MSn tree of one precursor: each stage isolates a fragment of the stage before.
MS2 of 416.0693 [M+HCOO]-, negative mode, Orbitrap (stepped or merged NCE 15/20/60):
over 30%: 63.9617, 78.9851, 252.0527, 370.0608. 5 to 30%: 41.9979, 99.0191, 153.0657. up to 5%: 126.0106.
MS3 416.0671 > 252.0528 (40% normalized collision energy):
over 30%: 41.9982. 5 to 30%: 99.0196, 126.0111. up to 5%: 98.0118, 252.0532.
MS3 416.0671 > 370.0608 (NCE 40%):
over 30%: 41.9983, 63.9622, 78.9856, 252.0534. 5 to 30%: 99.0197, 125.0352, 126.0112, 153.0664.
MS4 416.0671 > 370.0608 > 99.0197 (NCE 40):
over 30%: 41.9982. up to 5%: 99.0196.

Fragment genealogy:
C16H19ClN3O6S- -(CH2O2)-> C15H17ClN3O4S- -(C12H14ClNO2S)-> C3H3N2O2-
Formula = C15H18ClN3O4S
Smiles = O=C(CN1CCN(c2cccc(Cl)c2)C1=O)NC1CCS(=O)(=O)C1
